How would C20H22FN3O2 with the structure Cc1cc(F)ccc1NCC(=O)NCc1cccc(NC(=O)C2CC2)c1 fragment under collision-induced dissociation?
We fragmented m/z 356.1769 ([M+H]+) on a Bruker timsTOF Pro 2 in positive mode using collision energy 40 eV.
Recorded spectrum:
big peaks (> 30 %) | 174.092	138.072
mid-size peaks (5–30 %) | 146.097	146.061	132.081	132.045	131.077	106.065
small peaks (≤ 5 %) | 156.082	129.071	118.065	109.045
CCS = 182.6
